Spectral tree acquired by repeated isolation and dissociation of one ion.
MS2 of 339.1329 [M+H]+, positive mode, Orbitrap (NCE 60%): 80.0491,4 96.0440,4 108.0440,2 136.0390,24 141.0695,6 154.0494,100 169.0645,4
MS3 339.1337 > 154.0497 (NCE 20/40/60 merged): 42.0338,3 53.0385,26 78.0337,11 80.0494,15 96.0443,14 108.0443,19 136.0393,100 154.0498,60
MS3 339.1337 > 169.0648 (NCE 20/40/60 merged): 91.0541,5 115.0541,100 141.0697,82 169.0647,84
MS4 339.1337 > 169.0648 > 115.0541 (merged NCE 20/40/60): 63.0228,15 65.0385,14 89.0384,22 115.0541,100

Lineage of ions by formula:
C19H19N2O4+ -(C12H11NO)-> C7H8NO3+
C19H19N2O4+ -(C7H10N2O3)-> C12H9O+ -(C3H2O)-> C9H7+
formula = C19H18N2O4
smiles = Cn1cccc(C(=O)N2CCC3(CC2)OC(=O)c2ccccc23)c1=O
